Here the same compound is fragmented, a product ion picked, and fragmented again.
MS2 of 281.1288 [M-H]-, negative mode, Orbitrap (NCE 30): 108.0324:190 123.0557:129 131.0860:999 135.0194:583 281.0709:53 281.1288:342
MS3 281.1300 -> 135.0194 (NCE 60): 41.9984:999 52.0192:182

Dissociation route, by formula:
C17H17N2O2- -(C11H14)-> C6H3N2O2-
Formula	C17H18N2O2
Smiles	COc1ccc(NC(=O)C(c2ccccc2)C2CC2)cn1
